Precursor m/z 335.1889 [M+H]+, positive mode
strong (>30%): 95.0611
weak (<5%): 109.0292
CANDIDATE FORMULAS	C19H27ClN2O (+1.3 ppm), C15H28FN2O3P (-1.6 ppm), C17H23FN4O2 (+3.3 ppm), C12H26N6O3S (+8.7 ppm); 30 CHNOPSFCl formulas within 10 ppm
FORMULA	C17H23FN4O2
GROUPS	amide; tertiary amine; pyrrolidine; furan; pyrazole
SMILES	Cc1occc1C(=O)N(C)CC1CC(F)CN1Cc1cnn(C)c1
INSTRUMENT	Bruker timsTOF Pro 2
COLLISION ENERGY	40 eV
CCS	175.0
